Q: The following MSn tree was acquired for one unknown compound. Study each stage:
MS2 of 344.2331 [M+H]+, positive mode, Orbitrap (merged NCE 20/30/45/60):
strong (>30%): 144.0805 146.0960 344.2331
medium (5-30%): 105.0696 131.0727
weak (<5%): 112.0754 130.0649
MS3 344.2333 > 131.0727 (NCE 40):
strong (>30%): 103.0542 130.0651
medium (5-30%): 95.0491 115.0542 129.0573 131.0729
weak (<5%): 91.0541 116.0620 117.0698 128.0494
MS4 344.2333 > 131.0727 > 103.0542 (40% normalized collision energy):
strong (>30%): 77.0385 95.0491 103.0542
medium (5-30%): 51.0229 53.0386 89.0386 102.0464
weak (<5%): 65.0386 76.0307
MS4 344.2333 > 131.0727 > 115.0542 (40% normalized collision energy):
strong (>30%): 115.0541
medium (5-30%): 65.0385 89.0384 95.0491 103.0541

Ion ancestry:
C20H30N3O2+ -(C11H21N2O2)-> C9H9N+ -(CH2N)-> C8H7+
C20H30N3O2+ -(C11H21N2O2)-> C9H9N+ -(H2N)-> C9H7+
{"formula": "C20H29N3O2", "smiles": "CC(C)C(=O)N1CCC(C(=O)NC2CN(C)Cc3ccccc32)CC1"}
